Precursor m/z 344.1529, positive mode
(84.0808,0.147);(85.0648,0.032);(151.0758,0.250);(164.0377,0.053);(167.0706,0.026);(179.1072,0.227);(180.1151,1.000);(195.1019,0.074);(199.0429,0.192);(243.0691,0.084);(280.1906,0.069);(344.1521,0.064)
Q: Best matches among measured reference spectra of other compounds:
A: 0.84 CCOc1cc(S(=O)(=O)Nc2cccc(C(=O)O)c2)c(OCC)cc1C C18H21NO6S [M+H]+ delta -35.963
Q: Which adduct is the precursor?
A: [M+H]+
Q: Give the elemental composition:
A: C16H25NO5S
Q: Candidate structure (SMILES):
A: CCOc1cc(S(=O)(=O)NCC2CCCO2)c(OCC)cc1C
Q: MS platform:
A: Bruker timsTOF Pro 2
Q: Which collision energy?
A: 20 eV
Q: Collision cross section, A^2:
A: 181.6
